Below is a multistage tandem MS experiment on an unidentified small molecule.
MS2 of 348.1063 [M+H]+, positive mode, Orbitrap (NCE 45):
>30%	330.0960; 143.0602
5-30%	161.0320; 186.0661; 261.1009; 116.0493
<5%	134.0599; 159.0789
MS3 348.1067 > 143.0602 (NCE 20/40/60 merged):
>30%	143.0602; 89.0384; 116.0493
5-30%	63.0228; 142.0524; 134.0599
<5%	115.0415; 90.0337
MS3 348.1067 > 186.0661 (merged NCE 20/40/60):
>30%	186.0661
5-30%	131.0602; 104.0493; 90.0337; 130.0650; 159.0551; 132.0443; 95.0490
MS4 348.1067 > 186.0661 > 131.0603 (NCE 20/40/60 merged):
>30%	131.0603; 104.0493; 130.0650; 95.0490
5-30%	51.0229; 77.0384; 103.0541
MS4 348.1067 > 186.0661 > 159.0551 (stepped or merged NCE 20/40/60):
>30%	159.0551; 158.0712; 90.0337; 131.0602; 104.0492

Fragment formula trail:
C16H13F3N5O+ -(C7H6F3N3O)-> C9H7N2+
C16H13F3N5O+ -(C6H5F3N2)-> C10H8N3O+ -(C2HNO)-> C8H7N2+
C16H13F3N5O+ -(C6H5F3N2)-> C10H8N3O+ -(CHN)-> C9H7N2O+
Top-ranked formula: C16H12F3N5O. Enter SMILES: Cc1nc(C(=O)Nc2cccc(-c3ccn[nH]3)c2)cc(C(F)(F)F)n1.
